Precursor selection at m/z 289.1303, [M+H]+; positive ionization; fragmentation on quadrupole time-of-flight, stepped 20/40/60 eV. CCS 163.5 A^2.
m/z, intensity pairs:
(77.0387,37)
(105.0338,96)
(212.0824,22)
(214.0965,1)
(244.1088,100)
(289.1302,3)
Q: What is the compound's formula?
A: C14H16N4O3
Q: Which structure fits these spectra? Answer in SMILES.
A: COC1CC(C(N)=O)N(c2noc(-c3ccccc3)n2)C1
Q: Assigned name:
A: (2S,4S)-4-methoxy-1-(5-phenyl-1,2,4-oxadiazol-3-yl)pyrrolidine-2-carboxamide
